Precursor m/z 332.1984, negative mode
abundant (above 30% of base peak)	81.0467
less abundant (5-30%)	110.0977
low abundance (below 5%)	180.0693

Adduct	[M-H]-
Formula	C18H27N3O3
Fragments	110.0977 C7H12N-, 81.0467 C4H5N2-
Groups	carboxylic acid; amide; pyrazole
Smiles	CCC(CC)n1nc(C)cc1C(=O)NC1CC2CC(C(=O)O)CC21
Instrument	Bruker timsTOF Pro 2
Collision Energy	60 eV
Ccs	190.5
